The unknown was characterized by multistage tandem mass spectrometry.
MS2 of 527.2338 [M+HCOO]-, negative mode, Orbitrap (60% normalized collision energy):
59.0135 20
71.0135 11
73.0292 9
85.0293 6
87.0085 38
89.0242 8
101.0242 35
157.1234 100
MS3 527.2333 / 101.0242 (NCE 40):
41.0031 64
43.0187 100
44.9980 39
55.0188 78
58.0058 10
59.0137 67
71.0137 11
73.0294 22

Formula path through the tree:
C22H39O14-, minus C18H34O11 gives C4H5O3-
FORMULA	C21H38O12
CLASS	Saccharolipids
SMILES	C1(O)C(OC2OC(CO)C(O)C(O)C2O)OC(COC(=O)CCCCCC(C)C)C(O)C1O
